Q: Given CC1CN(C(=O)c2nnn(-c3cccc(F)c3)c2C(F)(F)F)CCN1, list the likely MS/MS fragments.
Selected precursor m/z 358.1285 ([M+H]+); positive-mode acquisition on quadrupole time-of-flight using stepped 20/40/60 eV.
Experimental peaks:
99.093|98 [C5H11N2+]
146.041|102
162.035|73
182.023|239
187.031|99
202.028|149
210.017|161
212.033|271
230.024|659
232.039|155
301.071|68 [C12H9F4N4O+]
358.129|1000 [C15H16F4N5O+]
